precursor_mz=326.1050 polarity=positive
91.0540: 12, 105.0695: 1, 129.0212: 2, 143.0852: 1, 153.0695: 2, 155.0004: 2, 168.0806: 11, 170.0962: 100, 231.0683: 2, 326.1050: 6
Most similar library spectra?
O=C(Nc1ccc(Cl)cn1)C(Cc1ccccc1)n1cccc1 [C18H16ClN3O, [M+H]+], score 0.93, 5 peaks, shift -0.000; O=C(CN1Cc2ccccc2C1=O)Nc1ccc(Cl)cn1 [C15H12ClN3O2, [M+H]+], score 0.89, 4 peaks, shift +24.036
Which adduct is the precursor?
[M+H]+
Molecular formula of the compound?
C18H16ClN3O
Peak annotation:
170.0962 C12H12N+; 168.0806 C12H10N+; 91.0540 C7H7+
Do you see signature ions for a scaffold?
91.0540 = benzyl/tropylium
Structure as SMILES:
O=C(Nc1ccc(Cl)nc1)C(Cc1ccccc1)n1cccc1
Instrument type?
Orbitrap ID-X
CE:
30% (normalized)
